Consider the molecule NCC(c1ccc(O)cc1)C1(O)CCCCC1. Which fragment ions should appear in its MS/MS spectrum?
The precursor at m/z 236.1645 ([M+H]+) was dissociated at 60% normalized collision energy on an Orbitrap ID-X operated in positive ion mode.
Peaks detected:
Big peaks, > 30 %: 107.0490 / 133.0647
Mid-size peaks, 5–30 %: 79.0540 / 81.0696 / 91.0540 / 95.0489 / 105.0697 / 145.0648 / 159.0806
Small peaks, ≤ 5 %: 67.0540 / 69.0696 / 115.0540 / 121.0647 / 131.0491 / 131.0855 / 144.0569
